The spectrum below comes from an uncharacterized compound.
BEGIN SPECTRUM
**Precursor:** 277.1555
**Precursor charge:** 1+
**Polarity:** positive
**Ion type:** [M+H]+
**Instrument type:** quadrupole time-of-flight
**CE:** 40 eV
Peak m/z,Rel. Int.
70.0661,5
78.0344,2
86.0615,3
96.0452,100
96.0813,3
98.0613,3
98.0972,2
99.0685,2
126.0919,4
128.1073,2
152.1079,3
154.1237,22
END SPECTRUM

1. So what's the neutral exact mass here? 276.1474
2. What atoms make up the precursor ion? C15H21N2O3+
3. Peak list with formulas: 154.1237 C9H16NO+, 96.0452 C5H6NO+, 70.0661 C4H8N+
4. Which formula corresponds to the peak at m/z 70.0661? C4H8N+
5. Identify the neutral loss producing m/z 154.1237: C6H5NO2
6. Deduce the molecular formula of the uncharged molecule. C15H20N2O3
7. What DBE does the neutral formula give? 7
8. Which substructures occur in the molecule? amide; pyridine; morpholine
9. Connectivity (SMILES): CC(Oc1cccnc1)C(=O)N1CCOCC1C1CC1
10. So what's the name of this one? 1-(3-cyclopropylmorpholin-4-yl)-2-(pyridin-3-yloxy)propan-1-one
